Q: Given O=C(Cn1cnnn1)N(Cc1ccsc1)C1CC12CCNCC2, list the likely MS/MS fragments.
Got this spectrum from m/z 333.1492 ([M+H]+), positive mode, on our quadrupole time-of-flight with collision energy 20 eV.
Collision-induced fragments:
97.011 ... 1.000 C5H5S+
333.149 ... 0.607 C15H21N6OS+
108.081 ... 0.354 C7H10N+
305.143 ... 0.202
134.097 ... 0.153
110.097 ... 0.147 C7H12N+
137.107 ... 0.099 C8H13N2+
126.038 ... 0.099 C6H8NS+
CCS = 176.1
